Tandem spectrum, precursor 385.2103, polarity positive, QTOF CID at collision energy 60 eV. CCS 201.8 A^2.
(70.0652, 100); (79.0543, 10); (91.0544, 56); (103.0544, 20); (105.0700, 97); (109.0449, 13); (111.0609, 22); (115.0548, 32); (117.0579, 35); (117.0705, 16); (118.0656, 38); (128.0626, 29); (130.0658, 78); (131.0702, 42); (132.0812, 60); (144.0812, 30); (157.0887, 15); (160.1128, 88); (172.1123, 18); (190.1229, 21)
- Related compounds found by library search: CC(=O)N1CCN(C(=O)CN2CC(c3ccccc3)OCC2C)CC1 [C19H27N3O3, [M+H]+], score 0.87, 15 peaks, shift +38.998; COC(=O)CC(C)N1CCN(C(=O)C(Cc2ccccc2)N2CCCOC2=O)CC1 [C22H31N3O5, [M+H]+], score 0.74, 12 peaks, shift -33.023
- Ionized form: [M+H]+
- State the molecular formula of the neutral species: C20H27F3N2O2
- Fragmentation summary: 132.0812 C9H10N+; 105.0700 C8H9+; 70.0652 C4H8N+
- Are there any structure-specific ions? 91.0544 = benzyl/tropylium
- Structure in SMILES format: CC1CN(CC(=O)NC2CCC(C(F)(F)F)CC2)CC(c2ccccc2)O1
